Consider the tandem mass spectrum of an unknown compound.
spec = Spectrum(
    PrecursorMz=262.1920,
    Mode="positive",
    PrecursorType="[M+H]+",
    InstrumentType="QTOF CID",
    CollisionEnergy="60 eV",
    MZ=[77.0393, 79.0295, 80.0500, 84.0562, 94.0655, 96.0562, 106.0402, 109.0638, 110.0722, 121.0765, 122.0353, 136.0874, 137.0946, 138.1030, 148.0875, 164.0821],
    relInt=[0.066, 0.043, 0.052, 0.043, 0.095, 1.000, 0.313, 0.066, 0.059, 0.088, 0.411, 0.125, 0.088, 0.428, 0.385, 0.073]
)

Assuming [M+H]+, what neutral mass results? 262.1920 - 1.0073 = 261.1847 Da.
Note: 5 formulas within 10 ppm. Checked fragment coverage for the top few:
C12H24FN3O2 -2.0 ppm, 1%
C15H23N3O +2.3 ppm, 100%
C13H28NO2P -4.0 ppm, 2%
C14H28ClNO -4.7 ppm, 0%
C8H20FN9 +8.2 ppm, 57%
C15H23N3O accounts for the largest share of fragment intensity and is selected (+2.3 ppm, RDBE 6).
The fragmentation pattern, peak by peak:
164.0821 C8H10N3O+, loss of C7H14
148.0875 C8H10N3+, loss of C7H14O
138.1030 C7H12N3+, loss of C8H12O
136.0874 C7H10N3+, loss of C8H14O
122.0353 C5H4N3O+, loss of C10H20
121.0765 C7H9N2+, loss of C8H15NO
106.0402 C5H4N3+, loss of C10H20O
96.0562 C4H6N3+, loss of C11H18O
94.0655 C6H8N+, loss of C9H16N2O
Matched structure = 2-cyclobutyl-2-methyl-N-{4H,5H,6H,7H-pyrazolo[1,5-a]pyridin-2-yl}propanamide, C15H23N3O, CC(C)(C(=O)Nc1cc2n(n1)CCCC2)C1CCC1
